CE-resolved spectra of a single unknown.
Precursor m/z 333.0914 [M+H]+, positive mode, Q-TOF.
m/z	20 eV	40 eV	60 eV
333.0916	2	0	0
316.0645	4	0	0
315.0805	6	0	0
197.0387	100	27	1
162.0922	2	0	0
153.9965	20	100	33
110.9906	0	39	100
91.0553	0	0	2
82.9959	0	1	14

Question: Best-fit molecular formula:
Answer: C16H16N2O4S
Question: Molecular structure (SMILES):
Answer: NC(=O)c1ccc(C(=O)N2CCOc3ccccc3C2CO)s1
